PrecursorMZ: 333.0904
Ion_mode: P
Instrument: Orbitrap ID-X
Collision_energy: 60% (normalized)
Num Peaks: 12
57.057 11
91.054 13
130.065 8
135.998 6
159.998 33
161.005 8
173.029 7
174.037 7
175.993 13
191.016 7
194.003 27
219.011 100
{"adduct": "[M+H]+", "formula": "C16H16N2O4S", "smiles": "COC(=O)c1cccc2sc(C(=O)N3CC(=O)NC(C)C3)cc12"}
